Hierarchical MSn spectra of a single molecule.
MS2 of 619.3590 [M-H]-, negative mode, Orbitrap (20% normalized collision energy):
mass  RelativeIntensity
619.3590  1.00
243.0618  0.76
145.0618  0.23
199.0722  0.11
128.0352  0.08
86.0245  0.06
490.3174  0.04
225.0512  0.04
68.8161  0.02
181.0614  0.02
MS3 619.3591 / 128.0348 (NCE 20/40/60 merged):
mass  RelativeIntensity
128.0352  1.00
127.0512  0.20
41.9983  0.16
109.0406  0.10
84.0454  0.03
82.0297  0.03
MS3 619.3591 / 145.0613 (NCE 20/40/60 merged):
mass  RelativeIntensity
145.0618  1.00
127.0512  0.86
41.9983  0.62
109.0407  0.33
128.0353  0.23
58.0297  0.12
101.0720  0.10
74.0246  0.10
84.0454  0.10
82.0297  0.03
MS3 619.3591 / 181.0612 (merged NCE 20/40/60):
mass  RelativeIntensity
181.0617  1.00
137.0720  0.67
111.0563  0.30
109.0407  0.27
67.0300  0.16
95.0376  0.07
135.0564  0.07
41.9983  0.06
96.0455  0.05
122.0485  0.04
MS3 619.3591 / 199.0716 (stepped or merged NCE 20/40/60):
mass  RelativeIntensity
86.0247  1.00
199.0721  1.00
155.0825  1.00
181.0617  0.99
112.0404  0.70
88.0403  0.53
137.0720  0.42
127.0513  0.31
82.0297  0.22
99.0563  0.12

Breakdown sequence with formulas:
C33H51N2O9-, minus C28H45NO6 gives C5H6NO3-
C33H51N2O9-, minus C28H42O6 gives C5H9N2O3-
C33H51N2O9-, minus C25H42O6 gives C8H9N2O3-
C33H51N2O9-, minus C25H40O5 gives C8H11N2O4-
Determine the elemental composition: C33H52N2O9
Compound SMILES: CC(CCC(=O)O)C1CCC2C3CCC4CC(OC(=O)C(CC(=O)O)NC(=O)CCC(N)C(=O)O)CCC4(C)C3CCC12C
Can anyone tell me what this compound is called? GSTO-IN-2
